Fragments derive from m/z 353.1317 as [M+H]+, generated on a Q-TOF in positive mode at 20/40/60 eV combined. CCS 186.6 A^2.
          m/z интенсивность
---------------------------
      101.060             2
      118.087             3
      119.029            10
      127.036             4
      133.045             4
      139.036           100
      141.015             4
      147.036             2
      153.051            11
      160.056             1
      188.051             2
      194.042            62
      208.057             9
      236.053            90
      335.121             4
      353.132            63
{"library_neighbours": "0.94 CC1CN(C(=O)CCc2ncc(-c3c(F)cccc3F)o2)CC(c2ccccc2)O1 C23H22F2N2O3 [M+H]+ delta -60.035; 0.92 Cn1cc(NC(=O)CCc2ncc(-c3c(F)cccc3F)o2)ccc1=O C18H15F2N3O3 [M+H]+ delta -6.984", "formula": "C17H18F2N2O4", "smiles": "O=C(CCc1ncc(-c2c(F)cccc2F)o1)NCC1COCCO1"}
